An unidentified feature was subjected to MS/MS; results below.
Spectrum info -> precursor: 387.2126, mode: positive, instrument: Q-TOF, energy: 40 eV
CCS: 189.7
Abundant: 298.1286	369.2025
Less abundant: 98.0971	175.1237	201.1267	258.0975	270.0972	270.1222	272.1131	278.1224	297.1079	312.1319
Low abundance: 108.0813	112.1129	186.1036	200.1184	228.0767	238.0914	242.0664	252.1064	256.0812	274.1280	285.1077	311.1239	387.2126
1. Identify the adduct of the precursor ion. [M+H]+
2. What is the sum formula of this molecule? C17H25F3N6O
3. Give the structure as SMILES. Cc1c(N2CCN(CC(C)(C)O)C(C)C2)nn2c(C(F)(F)F)nnc2c1C
